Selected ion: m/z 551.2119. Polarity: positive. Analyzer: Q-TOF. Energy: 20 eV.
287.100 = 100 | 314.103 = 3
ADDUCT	[2M+Na]+
NEUTRAL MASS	264.1110
FORMULA	C13H16N2O4
RDBE	7
